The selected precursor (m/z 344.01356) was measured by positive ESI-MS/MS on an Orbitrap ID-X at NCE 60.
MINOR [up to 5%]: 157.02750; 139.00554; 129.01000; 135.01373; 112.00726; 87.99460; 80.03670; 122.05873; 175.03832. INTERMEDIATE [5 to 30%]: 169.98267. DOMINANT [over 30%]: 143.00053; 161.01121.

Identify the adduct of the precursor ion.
[M+H]+
Top-ranked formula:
C12H11Cl2N5OS
Output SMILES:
c1c(Cl)c(C(=O)NNC(=S)Nc2cccc(Cl)c2)nn1C
